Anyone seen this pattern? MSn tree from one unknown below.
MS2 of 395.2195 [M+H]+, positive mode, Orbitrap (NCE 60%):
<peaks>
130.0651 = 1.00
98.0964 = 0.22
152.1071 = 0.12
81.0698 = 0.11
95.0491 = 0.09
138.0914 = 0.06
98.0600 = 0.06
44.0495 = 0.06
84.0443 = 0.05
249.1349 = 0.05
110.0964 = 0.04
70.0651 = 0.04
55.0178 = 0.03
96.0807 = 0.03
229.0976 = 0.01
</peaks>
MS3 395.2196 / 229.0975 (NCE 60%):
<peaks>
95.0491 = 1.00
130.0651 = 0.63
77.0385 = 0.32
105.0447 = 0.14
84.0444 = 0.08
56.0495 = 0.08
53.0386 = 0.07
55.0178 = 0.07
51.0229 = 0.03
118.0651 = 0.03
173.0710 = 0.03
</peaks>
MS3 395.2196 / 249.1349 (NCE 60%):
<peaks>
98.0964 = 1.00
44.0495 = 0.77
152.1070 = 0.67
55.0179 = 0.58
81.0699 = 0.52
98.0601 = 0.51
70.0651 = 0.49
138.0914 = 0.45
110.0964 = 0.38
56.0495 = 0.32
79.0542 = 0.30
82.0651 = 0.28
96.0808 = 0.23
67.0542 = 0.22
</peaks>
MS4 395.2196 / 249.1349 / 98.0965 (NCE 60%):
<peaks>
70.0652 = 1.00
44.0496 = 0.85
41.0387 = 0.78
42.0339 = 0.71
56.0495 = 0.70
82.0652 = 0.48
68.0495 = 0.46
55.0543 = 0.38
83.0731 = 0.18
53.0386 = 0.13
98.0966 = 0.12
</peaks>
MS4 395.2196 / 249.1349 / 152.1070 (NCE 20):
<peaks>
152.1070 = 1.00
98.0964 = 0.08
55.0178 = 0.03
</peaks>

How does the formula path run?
C21H27N6O2+, minus C8H14N4 gives C13H13N2O2+
C21H27N6O2+, minus C9H10N2 gives C12H17N4O2+, minus C6H5N3O2 gives C6H12N+
C21H27N6O2+, minus C9H10N2 gives C12H17N4O2+, minus C3H3N3O gives C9H14NO+
formula	C21H26N6O2
smiles	O=C(CCC(=O)N1CCC(c2ccccc2)=N1)N1CCCC(Cn2ccnn2)C1
